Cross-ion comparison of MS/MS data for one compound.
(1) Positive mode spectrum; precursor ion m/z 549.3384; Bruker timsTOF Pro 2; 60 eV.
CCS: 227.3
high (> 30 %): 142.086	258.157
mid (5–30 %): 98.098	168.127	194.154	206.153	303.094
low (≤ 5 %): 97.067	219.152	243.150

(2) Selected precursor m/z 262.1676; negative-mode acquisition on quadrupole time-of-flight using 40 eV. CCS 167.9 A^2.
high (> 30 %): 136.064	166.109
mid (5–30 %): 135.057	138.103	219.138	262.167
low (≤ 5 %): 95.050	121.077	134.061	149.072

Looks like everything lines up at 263.1746 from 549.3384 as [2M+Na]+; 263.1749 from 262.1676 as [M-H]- neutral.
1. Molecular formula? C13H21N5O
2. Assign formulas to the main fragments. from the [2M+Na]+ precursor, 194.154 C12H20NO+, 98.098 C6H12N+
3. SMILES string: CC(C(=O)N1CCCCC1Cc1nn[nH]n1)C1CC1
